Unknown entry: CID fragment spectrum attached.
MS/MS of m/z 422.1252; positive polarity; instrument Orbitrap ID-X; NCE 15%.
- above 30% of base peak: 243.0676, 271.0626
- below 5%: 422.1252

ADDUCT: [M+H]+
FORMULA: C21H16FN5O4
SMILES: O=C(Cn1ncn2nc(-c3ccc(F)cc3)cc2c1=O)Nc1ccc2c(c1)OCCO2
